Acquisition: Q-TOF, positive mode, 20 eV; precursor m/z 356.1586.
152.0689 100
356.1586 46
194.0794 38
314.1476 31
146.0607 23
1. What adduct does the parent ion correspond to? [M+H]+
2. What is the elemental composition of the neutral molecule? C17H20F3N3O2
3. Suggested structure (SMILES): COc1cc(CNC2CCC(C(F)(F)F)N(C(C)=O)C2)ccc1C#N
